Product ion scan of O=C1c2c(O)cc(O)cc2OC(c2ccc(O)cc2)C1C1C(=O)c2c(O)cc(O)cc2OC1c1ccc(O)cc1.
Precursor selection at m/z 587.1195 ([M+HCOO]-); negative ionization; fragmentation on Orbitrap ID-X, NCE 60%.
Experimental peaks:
mz;Intensity
125.0244;100
151.0036;50
107.0139;23
57.0345;21
309.0388;17
65.0032;14
277.0492;12
93.0346;11
283.0600;9
83.0138;8
197.0604;7
305.0804;7
239.0704;6
229.0498;5
281.0440;4
329.0799;4
371.0904;4
308.0312;3
261.0909;3
269.0442;3
